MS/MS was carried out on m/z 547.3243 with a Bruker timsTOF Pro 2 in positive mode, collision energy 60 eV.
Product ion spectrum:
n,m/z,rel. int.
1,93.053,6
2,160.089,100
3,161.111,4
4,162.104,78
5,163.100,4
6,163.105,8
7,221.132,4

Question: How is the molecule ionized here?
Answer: [2M+H]+
Question: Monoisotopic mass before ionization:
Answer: 273.1590
Question: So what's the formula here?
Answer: C14H19N5O
Question: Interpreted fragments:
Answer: 162.104 C9H12N3+, 160.089 C9H10N3+
Question: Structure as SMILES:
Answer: Cc1nn(C)c2ncc(CN3CC(=O)NC(C)C3)cc12
Question: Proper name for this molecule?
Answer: 4-({1,3-dimethyl-1H-pyrazolo[3,4-b]pyridin-5-yl}methyl)-6-methylpiperazin-2-one
